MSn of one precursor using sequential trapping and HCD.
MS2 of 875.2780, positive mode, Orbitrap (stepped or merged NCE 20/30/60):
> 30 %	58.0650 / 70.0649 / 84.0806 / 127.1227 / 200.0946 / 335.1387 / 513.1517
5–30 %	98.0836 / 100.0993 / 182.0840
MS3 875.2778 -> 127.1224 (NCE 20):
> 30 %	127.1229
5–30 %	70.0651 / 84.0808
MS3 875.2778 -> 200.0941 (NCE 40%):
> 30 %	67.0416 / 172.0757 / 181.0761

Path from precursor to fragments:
C47H45ClFN6O6S+ -(C40H30ClFN4O6S)-> C7H15N2+
adduct	[M+H]+
formula	C47H44ClFN6O6S
smiles	COc1ccccc1-c1nccc(COc2ccccc2CC(Oc2ncnc3sc(-c4ccc(F)cc4)c(-c4ccc(OCCN5CCN(C)CC5)c(Cl)c4C)c23)C(=O)O)n1
